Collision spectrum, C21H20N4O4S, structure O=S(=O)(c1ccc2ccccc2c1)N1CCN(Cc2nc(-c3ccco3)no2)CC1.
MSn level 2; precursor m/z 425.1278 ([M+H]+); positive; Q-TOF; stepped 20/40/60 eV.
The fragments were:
strong (>30%): 289.101 [C15H17N2O2S+]
medium (5-30%): 291.100 127.055 [C10H7+] 97.076 [C5H9N2+]
weak (<5%): 425.128 [C21H21N4O4S+] 141.070 83.061 [C4H7N2+]
